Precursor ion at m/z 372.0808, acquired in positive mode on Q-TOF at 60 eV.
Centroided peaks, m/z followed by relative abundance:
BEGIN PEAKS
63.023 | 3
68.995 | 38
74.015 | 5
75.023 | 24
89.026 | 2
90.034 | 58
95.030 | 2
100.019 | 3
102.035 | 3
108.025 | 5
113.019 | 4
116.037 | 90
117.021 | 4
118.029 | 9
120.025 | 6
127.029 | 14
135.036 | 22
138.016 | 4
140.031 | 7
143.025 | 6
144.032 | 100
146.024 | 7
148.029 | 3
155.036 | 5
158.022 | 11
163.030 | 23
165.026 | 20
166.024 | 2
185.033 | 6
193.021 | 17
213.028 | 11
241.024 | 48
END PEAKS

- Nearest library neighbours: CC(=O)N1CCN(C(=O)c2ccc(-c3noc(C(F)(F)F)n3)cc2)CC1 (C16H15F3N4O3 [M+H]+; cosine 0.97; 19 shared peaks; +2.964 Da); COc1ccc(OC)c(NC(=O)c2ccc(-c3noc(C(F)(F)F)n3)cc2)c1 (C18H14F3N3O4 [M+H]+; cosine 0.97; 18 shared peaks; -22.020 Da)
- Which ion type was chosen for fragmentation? [M+H]+
- Best-fit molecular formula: C15H12F3N3O5
- MS2 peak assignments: 241.024 C12H5N2O4+, 116.037 C7H4N2+, 90.034 C6H4N+, 75.023 C6H3+, 68.995 CF3+
- Name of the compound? 4-{4-[5-(trifluoromethyl)-1,2,4-oxadiazol-3-yl]benzoyl}morpholine-2-carboxylic acid
- Proposed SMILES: O=C(O)C1CN(C(=O)c2ccc(-c3noc(C(F)(F)F)n3)cc2)CCO1
